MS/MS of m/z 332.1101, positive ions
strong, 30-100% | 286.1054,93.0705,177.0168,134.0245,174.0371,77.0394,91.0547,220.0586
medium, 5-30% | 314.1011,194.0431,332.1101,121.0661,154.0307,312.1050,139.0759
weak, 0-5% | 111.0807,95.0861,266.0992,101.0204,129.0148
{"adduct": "[M+H]+", "candidate_formulas": "C12H21Cl2F2N3O (-0.5 ppm), C15H16F3NO4 (-1.0 ppm), C8H16F3N7O2S (-3.0 ppm), C12H17N3O8 (+3.8 ppm), C11H18FN7S2 (-6.3 ppm); 64 CHNOPSFCl formulas within 10 ppm", "formula": "C15H16F3NO4", "fragments": "286.1054 C14H15F3NO2+, 177.0168 C7H4F3O2+, 91.0547 C7H7+", "neutral_losses": "CH2O2 (formic acid (or H2O + CO)) to 286.1054", "smiles": "Cc1occ(C(F)(F)F)c1C(=O)NC1CC2CC(C(=O)O)CC21", "name": "rac-(1R,5R,6S)-6-[2-methyl-4-(trifluoromethyl)furan-3-amido]bicyclo[3.2.0]heptane-3-carboxylic acid", "instrument": "Bruker timsTOF Pro 2", "collision_energy": "stepped 20/40/60 eV", "ccs": "169.0"}
